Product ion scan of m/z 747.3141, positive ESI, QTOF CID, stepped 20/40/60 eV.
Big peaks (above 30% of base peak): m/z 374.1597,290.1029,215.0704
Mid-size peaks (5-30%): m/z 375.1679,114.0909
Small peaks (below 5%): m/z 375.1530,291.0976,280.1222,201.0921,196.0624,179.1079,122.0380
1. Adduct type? [2M+H]+
2. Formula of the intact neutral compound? C20H23NO6
3. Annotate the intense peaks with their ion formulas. 374.1597 C20H24NO6+; 290.1029 C15H16NO5+; 215.0704 C13H11O3+
4. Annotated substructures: carboxylic acid, amide, benzene ring, furan
5. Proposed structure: C1CC(N(CC(=O)O)C(=O)c2cc(COc3ccccc3)c(C)o2)CCO1
6. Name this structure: 2-{1-[5-methyl-4-(phenoxymethyl)furan-2-yl]-N-(oxan-4-yl)formamido}acetic acid
